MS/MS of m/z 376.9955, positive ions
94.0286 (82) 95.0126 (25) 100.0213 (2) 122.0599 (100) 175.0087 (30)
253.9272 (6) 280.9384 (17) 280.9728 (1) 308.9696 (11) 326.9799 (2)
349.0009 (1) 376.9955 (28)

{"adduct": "[M+H]+", "formula": "C16H13BrN2O2S", "smiles": "CCN(C(=O)c1ccco1)c1nc(-c2ccc(Br)cc2)cs1", "name": "N-[4-(4-bromophenyl)-1,3-thiazol-2-yl]-N-ethylfuran-2-carboxamide", "instrument": "Orbitrap ID-X", "collision_energy": "NCE 30%"}
